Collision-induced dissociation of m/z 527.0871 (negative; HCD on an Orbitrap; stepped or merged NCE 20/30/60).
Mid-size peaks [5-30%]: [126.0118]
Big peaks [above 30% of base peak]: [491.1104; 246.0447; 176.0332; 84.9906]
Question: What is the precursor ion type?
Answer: [M+Cl]-
Question: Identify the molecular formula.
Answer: C23H20ClF3N4O3
Question: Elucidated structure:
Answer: FC(F)(F)Oc1ccc(NC(=O)C2CCCN(c3ccc(=O)n(-c4cccc(Cl)c4)n3)C2)cc1
Question: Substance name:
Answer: 1-[1-(3-chlorophenyl)-6-oxo-1,6-dihydropyridazin-3-yl]-N-[4-(trifluoromethoxy)phenyl]piperidine-3-carboxamide
